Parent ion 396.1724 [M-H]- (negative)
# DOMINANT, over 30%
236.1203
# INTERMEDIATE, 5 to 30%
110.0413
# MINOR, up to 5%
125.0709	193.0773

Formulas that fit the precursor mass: C22H24FN3O3 (-1.2 ppm), C17H27N5O4S (+3.3 ppm), C17H27F4N3OS (-3.6 ppm), C10H27F3N7O4P (-4.4 ppm), C17H30F3N3S2 (-9.2 ppm); 86 CHNOPSFCl formulas within 10 ppm. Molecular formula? C22H24FN3O3. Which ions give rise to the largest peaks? 236.1203 C12H15FN3O-; 110.0413 C6H5FN-. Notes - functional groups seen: amide; tertiary amine; benzene ring; piperazine; aryl fluoride. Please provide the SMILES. O=C(CN1CCN(C(=O)Cc2ccc3c(c2)CCO3)CC1)Nc1ccc(F)cc1. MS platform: Bruker timsTOF Pro 2. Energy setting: 40 eV. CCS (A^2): 189.6.
